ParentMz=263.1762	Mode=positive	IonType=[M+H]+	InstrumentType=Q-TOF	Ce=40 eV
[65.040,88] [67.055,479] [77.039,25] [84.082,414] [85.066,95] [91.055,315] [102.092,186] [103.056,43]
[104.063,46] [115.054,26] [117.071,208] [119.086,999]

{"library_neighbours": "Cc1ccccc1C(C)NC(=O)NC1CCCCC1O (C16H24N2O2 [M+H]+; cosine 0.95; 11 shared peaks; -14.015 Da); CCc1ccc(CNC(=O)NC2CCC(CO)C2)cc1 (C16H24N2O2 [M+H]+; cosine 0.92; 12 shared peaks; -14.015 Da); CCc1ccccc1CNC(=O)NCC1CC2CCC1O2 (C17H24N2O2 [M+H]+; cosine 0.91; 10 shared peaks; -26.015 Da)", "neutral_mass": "262.1681", "candidate_formulas": "C15H22N2O2 (+3.0 ppm), C14H27ClO2 (-3.9 ppm), C12H26N2O2S (-9.8 ppm); 8 CHNOPSFCl formulas within 10 ppm", "formula": "C15H22N2O2", "fragments": "119.086 C9H11+; 84.082 C5H10N+; 67.055 C5H7+", "smiles": "Cc1ccccc1CCNC(=O)NC1(CO)CCC1"}
